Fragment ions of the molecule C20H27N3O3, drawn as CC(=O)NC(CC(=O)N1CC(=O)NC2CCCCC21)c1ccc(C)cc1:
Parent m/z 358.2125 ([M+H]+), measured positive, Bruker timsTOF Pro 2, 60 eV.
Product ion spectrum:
153.103	114
145.066	364
125.108	75
120.082	999
117.071	374
115.055	204
101.035	94
98.097	573
93.071	199
91.055	113
81.071	418
79.055	121
